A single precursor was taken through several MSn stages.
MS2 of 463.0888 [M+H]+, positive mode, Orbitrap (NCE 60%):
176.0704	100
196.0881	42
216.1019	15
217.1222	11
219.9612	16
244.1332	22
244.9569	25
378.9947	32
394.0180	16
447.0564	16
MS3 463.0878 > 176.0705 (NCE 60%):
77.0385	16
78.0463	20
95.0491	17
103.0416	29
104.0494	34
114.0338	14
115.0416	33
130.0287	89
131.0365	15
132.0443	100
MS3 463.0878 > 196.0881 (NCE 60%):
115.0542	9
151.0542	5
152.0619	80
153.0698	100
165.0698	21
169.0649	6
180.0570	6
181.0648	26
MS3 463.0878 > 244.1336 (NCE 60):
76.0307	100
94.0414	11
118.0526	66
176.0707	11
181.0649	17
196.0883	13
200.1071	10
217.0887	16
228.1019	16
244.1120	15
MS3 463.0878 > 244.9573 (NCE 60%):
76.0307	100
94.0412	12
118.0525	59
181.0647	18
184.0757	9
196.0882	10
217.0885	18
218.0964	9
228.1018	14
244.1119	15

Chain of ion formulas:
C21H24IN2O2+ -(C11H14IN)-> C10H10NO2+
C21H24IN2O2+ -(C7H12IN2O)-> C14H12O+
C21H24IN2O2+ -(C6H6IN)-> C15H18NO2+
C21H24IN2O2+ -(C14H18O2)-> C7H6IN2+
formula: C21H23IN2O2
smiles: COc1cc2c(cc1OC)C(Nc1ccc(I)cc1)=NC1(CCCC1)C2
